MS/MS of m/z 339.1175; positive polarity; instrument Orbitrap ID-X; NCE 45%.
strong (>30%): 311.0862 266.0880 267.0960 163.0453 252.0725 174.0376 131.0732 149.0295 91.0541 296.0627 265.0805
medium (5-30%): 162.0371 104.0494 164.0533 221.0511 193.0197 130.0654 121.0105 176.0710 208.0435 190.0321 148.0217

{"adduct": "[M+H]+", "formula": "C19H18N2O2S", "fragments": "311.0862 C17H15N2O2S+; 267.0960 C16H15N2S+; 266.0880 C16H14N2S+; 252.0725 C15H12N2S+; 174.0376 C10H8NS+", "class": "Organic nitrogen compounds > Organonitrogen compounds > Amines", "smiles": "CCOC(=O)c1ccc(N(C)c2csc(-c3ccccc3)n2)cc1", "name": "Neuropathiazol"}
